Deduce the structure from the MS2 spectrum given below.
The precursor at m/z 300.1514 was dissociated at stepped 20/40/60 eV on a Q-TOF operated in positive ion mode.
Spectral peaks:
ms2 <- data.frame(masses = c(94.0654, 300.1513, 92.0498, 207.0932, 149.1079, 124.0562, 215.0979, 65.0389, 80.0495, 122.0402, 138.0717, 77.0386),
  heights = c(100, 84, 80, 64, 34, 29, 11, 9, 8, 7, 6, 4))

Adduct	[M+H]+
Formula	C17H18FN3O
Smiles	CN(Cc1cccnc1)C1CCN(c2ccccc2F)C1=O
Name	1-(2-fluorophenyl)-3-{methyl[(pyridin-3-yl)methyl]amino}pyrrolidin-2-one
